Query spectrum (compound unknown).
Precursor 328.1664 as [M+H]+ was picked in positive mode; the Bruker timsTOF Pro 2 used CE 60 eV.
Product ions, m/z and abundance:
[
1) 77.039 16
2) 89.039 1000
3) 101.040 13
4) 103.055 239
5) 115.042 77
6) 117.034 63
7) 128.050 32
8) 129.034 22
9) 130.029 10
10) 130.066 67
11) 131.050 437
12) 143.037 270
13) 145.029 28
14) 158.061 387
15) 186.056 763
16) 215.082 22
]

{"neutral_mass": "327.1583", "precursor_ion": "C18H22N3O3+", "formula": "C18H21N3O3", "rdbe": "10", "groups": "amide; benzene ring; pyridine", "smiles": "Cn1cc(C(=O)NCC(=O)NC2CCCC2)c2ccccc2c1=O"}
